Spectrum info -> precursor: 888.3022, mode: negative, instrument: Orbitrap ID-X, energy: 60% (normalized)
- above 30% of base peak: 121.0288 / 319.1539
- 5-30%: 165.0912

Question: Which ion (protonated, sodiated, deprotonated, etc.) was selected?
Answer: [M+Cl]-
Question: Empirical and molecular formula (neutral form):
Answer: C47H51NO14
Question: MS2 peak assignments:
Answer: 319.1539 C18H23O5-, 121.0288 C7H5O2-
Question: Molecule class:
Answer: Diterpenoids
Question: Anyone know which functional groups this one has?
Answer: ester; amide; ketone; alcohol; benzene ring
Question: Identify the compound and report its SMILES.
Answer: CC(=O)OC1C(=O)C2(C)C(O)CC3OCC3(OC(C)=O)C2C(OC(=O)c2ccccc2)C2(O)CC(OC(=O)C(O)C(NC(=O)c3ccccc3)c3ccccc3)C(C)=C1C2(C)C
